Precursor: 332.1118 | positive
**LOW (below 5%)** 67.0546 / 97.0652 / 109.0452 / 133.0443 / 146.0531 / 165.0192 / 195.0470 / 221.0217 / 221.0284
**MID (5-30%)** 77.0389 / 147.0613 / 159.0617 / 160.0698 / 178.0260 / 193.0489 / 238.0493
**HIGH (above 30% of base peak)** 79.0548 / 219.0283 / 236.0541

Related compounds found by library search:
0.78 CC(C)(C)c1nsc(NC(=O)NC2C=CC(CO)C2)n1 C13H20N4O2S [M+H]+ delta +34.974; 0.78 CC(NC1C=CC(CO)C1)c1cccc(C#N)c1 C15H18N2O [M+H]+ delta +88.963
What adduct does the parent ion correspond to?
[M+H]+
Best-fit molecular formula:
C18H18FNO2S
Major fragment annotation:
236.0541 C12H11FNOS+, 219.0283 C12H8FOS+, 193.0489 C11H10FS+, 79.0548 C6H7+, 77.0389 C6H5+
Which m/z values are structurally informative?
77.0389 = phenyl
Output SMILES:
Cc1sc(C(=O)NC2C=CC(CO)C2)cc1-c1ccc(F)cc1
Chemical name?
4-(4-fluorophenyl)-N-[(1S,4R)-4-(hydroxymethyl)cyclopent-2-en-1-yl]-5-methylthiophene-2-carboxamide
Which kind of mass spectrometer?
Bruker timsTOF Pro 2
Collision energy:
20/40/60 eV combined
CCS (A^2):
182.1
